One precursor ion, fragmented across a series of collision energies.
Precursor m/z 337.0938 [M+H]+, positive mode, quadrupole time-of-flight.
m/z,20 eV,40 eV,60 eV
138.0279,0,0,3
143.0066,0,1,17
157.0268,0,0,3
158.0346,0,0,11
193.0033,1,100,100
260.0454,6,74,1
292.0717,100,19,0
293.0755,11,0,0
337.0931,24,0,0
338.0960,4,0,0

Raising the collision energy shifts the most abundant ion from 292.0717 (C13H14ClF3NO+) to 193.0033 (C8H5ClF3+).
Peak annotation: 292.0717 C13H14ClF3NO+, 260.0454 C12H10ClF3N+, 193.0033 C8H5ClF3+
Which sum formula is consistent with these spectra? C14H16ClF3N2O2
Please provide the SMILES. COC1CC(C(N)=O)N(Cc2cc(Cl)cc(C(F)(F)F)c2)C1
Which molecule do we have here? (2S,4S)-1-{[3-chloro-5-(trifluoromethyl)phenyl]methyl}-4-methoxypyrrolidine-2-carboxamide
